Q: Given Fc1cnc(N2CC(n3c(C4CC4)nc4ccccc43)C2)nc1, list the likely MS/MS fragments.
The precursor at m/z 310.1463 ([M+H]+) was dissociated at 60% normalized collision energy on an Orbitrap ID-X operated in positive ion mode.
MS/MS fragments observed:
97.0194 (3), 115.0300 (100), 124.0303 (82), 126.0460 (4), 142.0411 (8), 152.0618 (25), 169.0763 (5), 185.1077 (5)
